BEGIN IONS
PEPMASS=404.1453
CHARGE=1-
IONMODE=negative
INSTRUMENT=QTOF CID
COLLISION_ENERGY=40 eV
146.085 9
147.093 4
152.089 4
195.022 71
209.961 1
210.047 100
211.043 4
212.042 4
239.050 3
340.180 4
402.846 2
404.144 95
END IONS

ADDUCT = [M-H]-
NEUTRAL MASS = 405.1522
FORMULA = C20H24FN3O3S
SMILES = NS(=O)(=O)c1ccc2c(c1)CC(C)N2C(=O)CN(c1ccc(F)cc1)C(C)C
